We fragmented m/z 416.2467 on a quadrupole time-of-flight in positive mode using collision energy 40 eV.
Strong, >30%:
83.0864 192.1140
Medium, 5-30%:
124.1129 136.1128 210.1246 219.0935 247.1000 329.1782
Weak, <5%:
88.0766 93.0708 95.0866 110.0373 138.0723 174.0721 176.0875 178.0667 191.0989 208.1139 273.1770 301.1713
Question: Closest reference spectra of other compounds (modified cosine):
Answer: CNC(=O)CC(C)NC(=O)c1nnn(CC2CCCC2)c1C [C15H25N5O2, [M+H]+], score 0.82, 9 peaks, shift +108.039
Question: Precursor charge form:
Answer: [M+H]+
Question: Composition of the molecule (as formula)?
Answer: C22H30FN5O2
Question: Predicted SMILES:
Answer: Cc1c(C(=O)NCC(c2cccc(F)c2)N2CCOCC2)nnn1CC1CCCC1
